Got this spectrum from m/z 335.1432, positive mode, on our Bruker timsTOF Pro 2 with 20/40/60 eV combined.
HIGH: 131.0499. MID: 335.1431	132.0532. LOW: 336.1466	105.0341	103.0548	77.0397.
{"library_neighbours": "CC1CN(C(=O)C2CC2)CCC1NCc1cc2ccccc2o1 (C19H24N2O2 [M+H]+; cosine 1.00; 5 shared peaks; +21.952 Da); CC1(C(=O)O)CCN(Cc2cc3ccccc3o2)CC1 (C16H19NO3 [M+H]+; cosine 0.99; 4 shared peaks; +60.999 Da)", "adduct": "[M+H]+", "neutral_mass": "334.1351", "candidate_formulas": "C13H25ClF2O5 (+0.2 ppm), C17H22N2O3S (+2.4 ppm), C18H15FN6 (+5.1 ppm), C14H23F5OS (-9.1 ppm); 63 CHNOPSFCl formulas within 10 ppm", "formula": "C17H22N2O3S", "fragments": "131.0499 C9H7O+, 103.0548 C8H7+, 77.0397 C6H5+", "smiles": "O=S(=O)(C1CC1)N1CCCN(Cc2cc3ccccc3o2)CC1"}
